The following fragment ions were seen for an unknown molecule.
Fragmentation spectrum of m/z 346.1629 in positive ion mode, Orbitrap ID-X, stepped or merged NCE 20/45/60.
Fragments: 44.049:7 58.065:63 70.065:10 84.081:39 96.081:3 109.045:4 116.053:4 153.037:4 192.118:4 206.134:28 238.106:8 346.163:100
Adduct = [M+H]+
Neutral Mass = 345.1563
Precursor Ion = C20H25FNOS+
Fragments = 238.106 C13H17FNS+, 206.134 C13H17FN+, 153.037 C8H9OS+, 109.045 C7H6F+, 84.081 C5H10N+, 70.065 C4H8N+, 58.065 C3H8N+, 44.049 C2H6N+
Diagnostic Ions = 109.045 = fluorobenzyl; 84.081 = tetrahydropyridinium (piperidine type)
Formula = C20H24FNOS
Rdbe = 9
Groups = methoxy; tertiary amine; thioether; benzene ring; piperidine; aryl fluoride
Smiles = COc1ccc(SCC2CN(C)CCC2c2ccc(F)cc2)cc1
